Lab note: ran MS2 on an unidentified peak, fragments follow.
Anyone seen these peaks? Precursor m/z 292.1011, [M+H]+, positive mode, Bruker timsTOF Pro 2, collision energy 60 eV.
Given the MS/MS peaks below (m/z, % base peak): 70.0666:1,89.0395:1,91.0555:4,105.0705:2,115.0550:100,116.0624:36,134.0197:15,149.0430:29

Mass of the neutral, [M+H]+ basis: 292.1011 - 1.0073 = 291.0938 Da
formula_candidates=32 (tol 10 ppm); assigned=C15H17NO3S; error=+3.1 ppm; rdbe=8
Which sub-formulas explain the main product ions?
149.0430 C9H9S+, loss of C6H9NO3
134.0197 C8H6S+, loss of C7H12NO3
116.0624 C9H8+, loss of C6H10NO3S
115.0550 C9H7+, loss of C6H11NO3S
91.0555 C7H7+, loss of C8H11NO3S; benzyl/tropylium
Substructure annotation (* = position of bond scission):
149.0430 *C1SCCc2ccccc21
134.0197 *SCCc1ccccc1*
91.0555 *Cc1ccccc1*
Identified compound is (2R)-1-(3,4-dihydro-1H-2-benzothiopyran-1-carbonyl)pyrrolidine-2-carboxylic acid; C15H17NO3S; O=C(O)C1CCCN1C(=O)C1SCCc2ccccc21
